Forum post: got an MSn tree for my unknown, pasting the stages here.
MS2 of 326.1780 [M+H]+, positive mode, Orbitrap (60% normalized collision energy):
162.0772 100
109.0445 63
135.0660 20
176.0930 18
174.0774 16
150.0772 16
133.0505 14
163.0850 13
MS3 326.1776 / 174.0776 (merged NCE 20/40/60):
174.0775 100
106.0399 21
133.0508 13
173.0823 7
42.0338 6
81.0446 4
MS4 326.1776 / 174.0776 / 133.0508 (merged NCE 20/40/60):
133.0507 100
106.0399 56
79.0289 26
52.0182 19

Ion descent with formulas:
C18H21FN5+, minus C10H13F gives C8H8N5+, minus C2H3N gives C6H5N4+
Formula: C18H20FN5
Smiles: Cn1cnc2c(N3CCC(Cc4ccc(F)cc4)CC3)ncnc21
